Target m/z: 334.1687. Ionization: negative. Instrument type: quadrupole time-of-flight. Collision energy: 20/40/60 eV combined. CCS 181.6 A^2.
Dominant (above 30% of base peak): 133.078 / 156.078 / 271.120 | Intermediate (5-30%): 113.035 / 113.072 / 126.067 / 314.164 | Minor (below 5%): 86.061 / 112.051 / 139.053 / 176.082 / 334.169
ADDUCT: [M-H]-
FORMULA: C16H22FN5O2
PRECURSOR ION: C16H21FN5O2-
SMILES: CC(NC(=O)NCCc1nn(C)c2ccccc12)C(=O)NCCF
